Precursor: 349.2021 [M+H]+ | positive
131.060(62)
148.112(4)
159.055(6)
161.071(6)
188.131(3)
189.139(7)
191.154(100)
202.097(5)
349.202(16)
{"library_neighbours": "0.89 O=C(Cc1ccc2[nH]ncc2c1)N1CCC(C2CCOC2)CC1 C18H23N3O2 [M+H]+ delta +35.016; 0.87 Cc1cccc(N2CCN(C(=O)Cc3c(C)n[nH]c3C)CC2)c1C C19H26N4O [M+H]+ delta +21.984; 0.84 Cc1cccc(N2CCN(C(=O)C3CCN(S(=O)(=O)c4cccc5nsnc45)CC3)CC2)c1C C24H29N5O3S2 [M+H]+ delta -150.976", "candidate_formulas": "C21H24N4O (-0.5 ppm), C21H32S2 (+0.8 ppm), C18H30F2O2S (+3.9 ppm); 17 CHNOPSFCl formulas within 5 ppm", "formula": "C21H24N4O", "fragments": "202.097 C11H12N3O+; 191.154 C12H19N2+; 189.139 C12H17N2+; 161.071 C9H9N2O+; 159.055 C9H7N2O+; 148.112 C10H14N+; 131.060 C8H7N2+", "smiles": "CCC1CN(c2ccccc2)CCN1C(=O)Cc1c[nH]c2ncccc12", "name": "1-(2-ethyl-4-phenylpiperazin-1-yl)-2-{1H-pyrrolo[2,3-b]pyridin-3-yl}ethan-1-one", "instrument": "Orbitrap ID-X", "collision_energy": "NCE 30"}
